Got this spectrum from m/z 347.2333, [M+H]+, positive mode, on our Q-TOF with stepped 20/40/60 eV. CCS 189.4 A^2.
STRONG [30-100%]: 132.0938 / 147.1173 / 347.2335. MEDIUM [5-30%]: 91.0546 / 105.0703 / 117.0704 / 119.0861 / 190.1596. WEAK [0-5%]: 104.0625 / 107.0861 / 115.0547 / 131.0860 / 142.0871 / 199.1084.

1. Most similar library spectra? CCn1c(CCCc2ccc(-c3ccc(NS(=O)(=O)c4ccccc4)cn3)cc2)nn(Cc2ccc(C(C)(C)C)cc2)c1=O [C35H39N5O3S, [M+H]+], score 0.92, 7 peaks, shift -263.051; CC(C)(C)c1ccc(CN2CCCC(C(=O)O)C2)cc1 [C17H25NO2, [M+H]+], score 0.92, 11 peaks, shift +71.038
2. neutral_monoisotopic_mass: 346.2256
3. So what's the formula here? C20H30N2O3
4. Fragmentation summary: 190.1596 C13H20N+; 147.1173 C11H15+; 132.0938 C10H12+; 119.0861 C9H11+; 117.0704 C9H9+; 105.0703 C8H9+; 91.0546 C7H7+
5. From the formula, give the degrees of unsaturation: 7
6. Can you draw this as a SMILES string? CN(CC(=O)N1CCC(C(=O)O)CC1)Cc1ccc(C(C)(C)C)cc1
7. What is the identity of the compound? 1-(2-{[(4-tert-butylphenyl)methyl](methyl)amino}acetyl)piperidine-4-carboxylic acid
